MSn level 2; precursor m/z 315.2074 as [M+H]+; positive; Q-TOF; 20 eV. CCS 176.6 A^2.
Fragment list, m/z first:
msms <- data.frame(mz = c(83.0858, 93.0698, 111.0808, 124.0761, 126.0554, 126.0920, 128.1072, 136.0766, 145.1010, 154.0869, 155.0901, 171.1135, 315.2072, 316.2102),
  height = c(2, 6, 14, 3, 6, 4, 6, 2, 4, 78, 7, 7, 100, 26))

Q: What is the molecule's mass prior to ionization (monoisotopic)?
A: 314.1994
Q: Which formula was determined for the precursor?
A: C19H27N2O2+
Q: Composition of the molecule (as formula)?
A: C19H26N2O2
Q: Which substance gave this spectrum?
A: N-{[1-(2-methylphenyl)cyclopropyl]methyl}-2-oxa-7-azaspiro[4.4]nonane-7-carboxamide
Q: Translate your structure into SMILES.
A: Cc1ccccc1C1(CNC(=O)N2CCC3(CCOC3)C2)CC1
